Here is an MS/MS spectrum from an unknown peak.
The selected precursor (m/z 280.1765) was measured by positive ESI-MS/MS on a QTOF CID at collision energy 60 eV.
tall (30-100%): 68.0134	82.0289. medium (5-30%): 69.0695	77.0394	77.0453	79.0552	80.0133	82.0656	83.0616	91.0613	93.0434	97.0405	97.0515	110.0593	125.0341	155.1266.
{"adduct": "[M+H]+", "neutral_mass": "279.1695", "precursor_ion": "C13H22N5O2+", "fragments": "110.0593 C6H8NO+; 82.0289 C4H4NO+; 68.0134 C3H2NO+", "formula": "C13H21N5O2", "rdbe": "6", "groups": "amide", "smiles": "NC(=O)Cn1cc(C(=O)NCCC2CCCCC2)nn1"}
